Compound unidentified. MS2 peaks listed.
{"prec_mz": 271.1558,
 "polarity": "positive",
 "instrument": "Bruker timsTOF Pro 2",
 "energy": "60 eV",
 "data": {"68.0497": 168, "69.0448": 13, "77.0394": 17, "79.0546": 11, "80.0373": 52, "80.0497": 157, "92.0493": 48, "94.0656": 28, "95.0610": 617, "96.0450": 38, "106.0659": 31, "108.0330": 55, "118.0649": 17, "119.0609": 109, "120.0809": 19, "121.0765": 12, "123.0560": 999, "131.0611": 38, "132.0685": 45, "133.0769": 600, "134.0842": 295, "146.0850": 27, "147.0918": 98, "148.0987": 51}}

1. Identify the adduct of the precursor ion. [M+H]+
2. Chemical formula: C15H18N4O
3. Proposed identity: 1-(2-ethyl-1H-imidazole-4-carbonyl)-4-methyl-1,2,3,4-tetrahydroquinoxaline
4. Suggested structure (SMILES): CCc1nc(C(=O)N2CCN(C)c3ccccc32)c[nH]1
